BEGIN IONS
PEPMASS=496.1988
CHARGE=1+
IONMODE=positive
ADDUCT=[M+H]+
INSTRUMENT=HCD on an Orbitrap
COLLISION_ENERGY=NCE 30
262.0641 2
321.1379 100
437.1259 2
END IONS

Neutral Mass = 495.1916
Candidate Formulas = C23H28F3N5O2S (-0.1 ppm), C25H34FNO4S2 (+0.4 ppm), C19H35FN5O3PS2 (+2.5 ppm), C20H30Cl2F3N7 (+4.7 ppm); 141 CHNOPSFCl formulas within 5 ppm
Formula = C23H28F3N5O2S
Smiles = C(=O)(NCCC)C1CCCN(c2ccc(SCC(=O)NCc3ccc(C(F)(F)F)cc3)nn2)C1
